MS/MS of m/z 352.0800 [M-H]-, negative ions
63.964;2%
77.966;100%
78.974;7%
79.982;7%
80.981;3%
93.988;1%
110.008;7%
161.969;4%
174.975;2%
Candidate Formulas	C13H20ClNO8 (-1.3 ppm), C15H19N3O3S2 (+1.4 ppm), C17H18Cl2FN3 (+3.1 ppm), C16H20NO4PS (+6.3 ppm), C12H20ClF4NO2S (+9.4 ppm); 103 CHNOPSFCl formulas within 10 ppm
Formula	C15H19N3O3S2
Groups	sulfonamide; urea; benzene ring; thiophene
Smiles	C(c1ccc(C)cc1)N(C)C(=O)NCc1ccc(S(N)(=O)=O)s1
Instrument	Bruker timsTOF Pro 2
Collision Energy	60 eV
Ccs	177.9
